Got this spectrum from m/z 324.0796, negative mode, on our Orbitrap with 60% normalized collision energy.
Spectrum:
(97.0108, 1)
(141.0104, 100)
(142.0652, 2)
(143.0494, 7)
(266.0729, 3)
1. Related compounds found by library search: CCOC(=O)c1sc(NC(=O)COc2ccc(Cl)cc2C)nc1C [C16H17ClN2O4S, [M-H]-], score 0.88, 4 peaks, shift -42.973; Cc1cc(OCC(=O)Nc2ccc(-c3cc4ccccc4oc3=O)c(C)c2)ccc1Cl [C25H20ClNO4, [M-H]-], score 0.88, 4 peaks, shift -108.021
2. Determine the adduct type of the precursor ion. [M-H]-
3. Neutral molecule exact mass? 325.0870
4. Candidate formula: C19H16ClNO2
5. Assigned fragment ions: 266.0729 C17H13ClN-
6. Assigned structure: c12ccccc1ccc(NC(=O)COc1ccc(Cl)cc1C)c2
